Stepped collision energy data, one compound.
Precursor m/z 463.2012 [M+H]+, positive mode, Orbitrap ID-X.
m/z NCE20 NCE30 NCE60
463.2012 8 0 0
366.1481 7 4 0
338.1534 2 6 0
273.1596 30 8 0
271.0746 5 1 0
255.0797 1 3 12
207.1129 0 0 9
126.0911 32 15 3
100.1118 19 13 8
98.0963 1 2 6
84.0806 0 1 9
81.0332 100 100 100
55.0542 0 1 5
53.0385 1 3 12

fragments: 255.0797 C11H15N2O3S+, 126.0911 C7H12NO+, 100.1118 C6H14N+, 81.0332 C5H5O+, 53.0385 C4H5+
formula: C22H30N4O5S
smiles: O=C(NCc1ccco1)C1CCCN(S(=O)(=O)c2c[nH]c(C(=O)N3CCCCCC3)c2)C1
name: 1-{[5-(AZEPANE-1-CARBONYL)-1H-PYRROL-3-YL]SULFONYL}-N-[(FURAN-2-YL)METHYL]PIPERIDINE-3-CARBOXAMIDE
